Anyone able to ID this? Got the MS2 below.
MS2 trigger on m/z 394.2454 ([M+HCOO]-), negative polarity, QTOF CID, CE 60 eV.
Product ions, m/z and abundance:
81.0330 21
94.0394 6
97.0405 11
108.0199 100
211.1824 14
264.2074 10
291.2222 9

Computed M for [M+HCOO]-: 394.2454 - 44.9982 = 349.2472
Mass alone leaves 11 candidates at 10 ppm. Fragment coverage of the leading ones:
C18H31N5O2 -1.7 ppm, 100%
C16H30F3N5 +5.3 ppm, 42%
C21H35NOS +9.3 ppm, 82%
The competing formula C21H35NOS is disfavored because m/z 211.1824, explained by C18H31N5O2 as C12H23N2O-, is not a subformula ion of it.
Best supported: C18H31N5O2, mass error -1.7 ppm, RDBE 6.
Consistent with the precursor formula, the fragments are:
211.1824 C12H23N2O-, loss of C7H9N3O3
108.0199 C4H2N3O-, loss of C15H30N2O3
97.0405 C4H5N2O-, loss of C15H27N3O3
94.0394 C4H4N3-, loss of C15H28N2O4
81.0330 C5H5O-, loss of C14H27N5O3
Answer: C18H31N5O2, CNC(=O)Cn1cc(NC(=O)CNC2CCCCC2C(C)(C)C)cn1
FYI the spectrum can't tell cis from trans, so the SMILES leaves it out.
